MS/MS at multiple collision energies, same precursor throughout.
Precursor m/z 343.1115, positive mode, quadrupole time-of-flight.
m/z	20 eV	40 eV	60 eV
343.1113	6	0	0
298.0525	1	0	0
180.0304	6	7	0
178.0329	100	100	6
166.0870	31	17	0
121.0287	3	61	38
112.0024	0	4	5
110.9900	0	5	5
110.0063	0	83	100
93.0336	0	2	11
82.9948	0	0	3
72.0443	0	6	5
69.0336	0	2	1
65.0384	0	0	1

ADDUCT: [M+H]+
FRAGMENTS: 178.0329 C9H8NOS+; 166.0870 C9H12NO2+; 121.0287 C7H5O2+; 93.0336 C6H5O+
FORMULA: C18H18N2O3S
SMILES: Cc1oc(-c2ccsc2)nc1COc1ccc(C(=O)N(C)C)cc1
